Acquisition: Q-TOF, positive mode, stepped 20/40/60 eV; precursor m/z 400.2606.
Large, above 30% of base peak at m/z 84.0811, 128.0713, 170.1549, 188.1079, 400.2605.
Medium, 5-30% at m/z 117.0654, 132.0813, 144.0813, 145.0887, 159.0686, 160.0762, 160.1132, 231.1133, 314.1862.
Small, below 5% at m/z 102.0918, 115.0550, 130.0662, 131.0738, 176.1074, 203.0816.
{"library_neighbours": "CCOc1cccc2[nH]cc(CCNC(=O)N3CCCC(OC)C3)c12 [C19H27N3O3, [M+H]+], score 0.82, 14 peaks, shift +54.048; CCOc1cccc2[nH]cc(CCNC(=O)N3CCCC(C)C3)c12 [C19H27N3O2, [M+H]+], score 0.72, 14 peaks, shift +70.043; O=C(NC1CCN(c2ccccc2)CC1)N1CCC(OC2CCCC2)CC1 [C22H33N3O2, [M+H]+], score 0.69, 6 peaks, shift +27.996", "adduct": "[M+H]+", "neutral_mass": "399.2522", "formula": "C23H33N3O3", "diagnostic_ions": "84.0811 = tetrahydropyridinium (piperidine type)", "smiles": "N(CCc1c[nH]c2cccc(OCC)c12)C(=O)N1CCC(OC2CCCC2)CC1", "name": "4-(cyclopentyloxy)-N-[2-(4-ethoxy-1H-indol-3-yl)ethyl]piperidine-1-carboxamide"}
